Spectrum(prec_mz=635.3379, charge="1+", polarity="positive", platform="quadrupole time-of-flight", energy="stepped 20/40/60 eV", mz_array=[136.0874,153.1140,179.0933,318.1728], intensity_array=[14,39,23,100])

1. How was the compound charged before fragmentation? [2M+H]+
2. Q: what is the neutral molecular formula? C16H20FN5O
3. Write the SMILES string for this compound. n12c(nnc1CNC(=O)NCCc1cccc(F)c1)CCCC2
